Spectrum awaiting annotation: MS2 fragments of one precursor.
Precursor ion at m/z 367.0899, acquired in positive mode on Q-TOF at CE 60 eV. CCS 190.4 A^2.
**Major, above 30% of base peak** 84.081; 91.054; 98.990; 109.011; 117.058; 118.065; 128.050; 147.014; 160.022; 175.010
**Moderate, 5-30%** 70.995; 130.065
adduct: [M+H]+
formula: C15H18N4O3S2
smiles: Cc1nnsc1C(=O)Nc1ccc(S(=O)(=O)N2CCCCC2)cc1
name: 4-methyl-N-[4-(piperidine-1-sulfonyl)phenyl]-1,2,3-thiadiazole-5-carboxamide
